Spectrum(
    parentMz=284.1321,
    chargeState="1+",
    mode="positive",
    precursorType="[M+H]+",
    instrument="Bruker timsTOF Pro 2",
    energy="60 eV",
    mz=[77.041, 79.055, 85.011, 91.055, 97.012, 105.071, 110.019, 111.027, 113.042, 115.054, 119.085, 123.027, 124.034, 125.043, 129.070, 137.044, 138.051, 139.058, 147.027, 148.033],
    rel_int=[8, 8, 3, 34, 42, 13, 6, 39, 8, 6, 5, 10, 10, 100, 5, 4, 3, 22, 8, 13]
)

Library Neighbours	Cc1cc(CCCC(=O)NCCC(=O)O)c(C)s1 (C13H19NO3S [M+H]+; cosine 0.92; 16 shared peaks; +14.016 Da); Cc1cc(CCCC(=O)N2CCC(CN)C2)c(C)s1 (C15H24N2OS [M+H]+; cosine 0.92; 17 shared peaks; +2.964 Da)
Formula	C14H21NO3S
Precursor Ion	C14H22NO3S+
Smiles	Cc1cc(CCCC(=O)NCC(C)C(=O)O)c(C)s1
